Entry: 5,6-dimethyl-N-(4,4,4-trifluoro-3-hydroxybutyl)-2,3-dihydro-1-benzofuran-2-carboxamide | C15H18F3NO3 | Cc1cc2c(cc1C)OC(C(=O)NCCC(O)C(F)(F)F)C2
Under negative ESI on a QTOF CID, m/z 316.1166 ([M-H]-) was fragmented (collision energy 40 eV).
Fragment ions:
147.081 ... 100%, 190.089 ... 81%, 190.084 ... 23%
CCS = 183.5
